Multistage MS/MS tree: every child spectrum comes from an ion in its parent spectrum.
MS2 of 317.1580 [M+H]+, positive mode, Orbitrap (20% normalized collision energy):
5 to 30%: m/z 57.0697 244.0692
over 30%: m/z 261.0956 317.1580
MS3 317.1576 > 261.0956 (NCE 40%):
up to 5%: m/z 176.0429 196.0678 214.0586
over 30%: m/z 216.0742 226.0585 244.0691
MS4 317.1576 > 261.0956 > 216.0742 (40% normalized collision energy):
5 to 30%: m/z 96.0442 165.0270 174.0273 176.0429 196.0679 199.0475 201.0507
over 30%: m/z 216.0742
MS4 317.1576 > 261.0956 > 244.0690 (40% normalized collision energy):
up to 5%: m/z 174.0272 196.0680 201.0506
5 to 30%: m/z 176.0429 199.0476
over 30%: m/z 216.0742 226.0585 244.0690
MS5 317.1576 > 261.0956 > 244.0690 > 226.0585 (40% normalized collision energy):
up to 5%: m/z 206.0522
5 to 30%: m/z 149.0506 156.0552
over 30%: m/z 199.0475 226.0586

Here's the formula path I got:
C14H20F3N4O+ -(C4H8)-> C10H12F3N4O+ -(CH3NO)-> C9H9F3N3+
C14H20F3N4O+ -(C4H8)-> C10H12F3N4O+ -(H3N)-> C10H9F3N3O+ -(H2O)-> C10H7F3N3+
What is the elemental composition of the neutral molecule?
C14H19F3N4O
Any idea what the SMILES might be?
CC(C)(C)NC(=O)C1CCN(c2nccc(C(F)(F)F)n2)C1
